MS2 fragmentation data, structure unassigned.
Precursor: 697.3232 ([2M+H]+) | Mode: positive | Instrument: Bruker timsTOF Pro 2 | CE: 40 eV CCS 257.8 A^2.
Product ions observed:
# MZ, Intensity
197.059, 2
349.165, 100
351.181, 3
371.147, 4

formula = C20H20N4O2
groups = amide; benzene ring
smiles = CCc1nnc2n1CCN(C(=O)c1cccc(Oc3ccccc3)c1)C2
